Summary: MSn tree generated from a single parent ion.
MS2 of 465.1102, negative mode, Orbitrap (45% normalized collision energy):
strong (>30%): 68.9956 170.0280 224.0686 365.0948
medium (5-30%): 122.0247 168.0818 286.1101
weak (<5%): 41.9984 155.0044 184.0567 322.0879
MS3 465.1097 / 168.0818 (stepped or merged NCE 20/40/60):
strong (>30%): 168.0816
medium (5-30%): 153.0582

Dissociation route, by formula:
C22H20F3N2O4S-, minus C10H10F3NO4S gives C12H10N-
1. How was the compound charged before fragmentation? [M-H]-
2. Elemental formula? C22H21F3N2O4S
3. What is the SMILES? Cc1c(C(=O)Nc2ccc(S(C)(=O)=O)cc2)cn(CCO)c1-c1ccccc1C(F)(F)F
4. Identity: Esaxerenone
